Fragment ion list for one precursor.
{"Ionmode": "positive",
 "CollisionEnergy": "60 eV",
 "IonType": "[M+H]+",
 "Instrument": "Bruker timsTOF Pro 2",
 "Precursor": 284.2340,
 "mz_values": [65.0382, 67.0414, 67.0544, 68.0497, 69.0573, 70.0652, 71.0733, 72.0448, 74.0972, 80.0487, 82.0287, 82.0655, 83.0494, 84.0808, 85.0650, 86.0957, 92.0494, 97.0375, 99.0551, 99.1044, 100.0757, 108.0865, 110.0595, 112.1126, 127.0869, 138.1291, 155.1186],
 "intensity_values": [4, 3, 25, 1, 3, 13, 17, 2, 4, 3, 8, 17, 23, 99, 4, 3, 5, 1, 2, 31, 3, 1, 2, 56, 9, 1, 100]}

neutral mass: 283.2260
precursor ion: C15H30N3O2+
fragments: 155.1186 C8H15N2O+, 112.1126 C7H14N+, 99.1044 C6H13N+, 84.0808 C5H10N+, 67.0544 C5H7+
diagnostic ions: 84.0808 = tetrahydropyridinium (piperidine type)
formula: C15H29N3O2
rdbe: 3
groups: tertiary amine; urea; piperidine
name: 4-(diethylamino)-N-[(oxolan-2-yl)methyl]piperidine-1-carboxamide
smiles: CCN(CC)C1CCN(C(=O)NCC2CCCO2)CC1
